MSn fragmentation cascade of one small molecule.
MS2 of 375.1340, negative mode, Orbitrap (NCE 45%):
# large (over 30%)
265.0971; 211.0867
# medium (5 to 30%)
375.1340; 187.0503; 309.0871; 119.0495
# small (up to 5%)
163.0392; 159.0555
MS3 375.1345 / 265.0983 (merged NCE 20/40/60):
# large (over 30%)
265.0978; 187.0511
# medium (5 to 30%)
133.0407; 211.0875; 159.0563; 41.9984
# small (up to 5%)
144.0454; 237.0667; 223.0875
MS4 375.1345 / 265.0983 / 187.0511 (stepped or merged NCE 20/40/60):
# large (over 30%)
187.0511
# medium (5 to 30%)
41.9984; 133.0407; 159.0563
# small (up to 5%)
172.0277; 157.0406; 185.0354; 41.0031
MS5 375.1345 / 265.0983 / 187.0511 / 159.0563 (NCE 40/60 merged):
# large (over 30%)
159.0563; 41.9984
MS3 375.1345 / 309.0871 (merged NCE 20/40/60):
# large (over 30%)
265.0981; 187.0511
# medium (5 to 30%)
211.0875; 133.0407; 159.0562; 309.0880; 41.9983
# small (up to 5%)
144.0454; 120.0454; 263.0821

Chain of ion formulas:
C22H19N2O4-, minus C6H6O2 gives C16H13N2O2-
Adduct: [M-H]-
Formula: C22H20N2O4
Smiles: O=C(Nc1cccc(NC(=O)C2C3CC4OC(=O)C2C4C3)c1)c1ccccc1
